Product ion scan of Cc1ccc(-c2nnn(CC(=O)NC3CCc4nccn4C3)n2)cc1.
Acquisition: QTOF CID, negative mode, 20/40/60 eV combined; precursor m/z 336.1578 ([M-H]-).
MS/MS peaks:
intense (over 30%):
116.051 131.062 159.068 [C8H7N4-] 173.083 [C9H9N4-] 336.159 [C17H18N7O-]
moderate (5 to 30%):
118.066
faint (up to 5%):
162.068 [C8H8N3O-]
Ion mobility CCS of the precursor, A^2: 190.5
